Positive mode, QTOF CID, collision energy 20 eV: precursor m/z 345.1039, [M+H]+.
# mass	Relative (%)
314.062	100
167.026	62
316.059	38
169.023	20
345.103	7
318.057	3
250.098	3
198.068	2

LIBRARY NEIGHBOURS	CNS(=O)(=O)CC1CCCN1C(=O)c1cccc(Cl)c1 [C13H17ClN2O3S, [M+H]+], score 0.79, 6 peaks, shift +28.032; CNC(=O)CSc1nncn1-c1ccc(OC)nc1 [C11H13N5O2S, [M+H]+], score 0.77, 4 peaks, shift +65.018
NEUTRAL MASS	344.0961
FORMULA	C15H21ClN2O3S
PRECURSOR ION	C15H22ClN2O3S+
FRAGMENTS	314.062 C14H17ClNO3S+, 167.026 C9H8ClO+
GROUPS	amide, sulfonamide, benzene ring, pyrrolidine, aryl chloride
SMILES	CNS(=O)(=O)CC1CCCN1C(=O)c1cc(C)c(C)cc1Cl
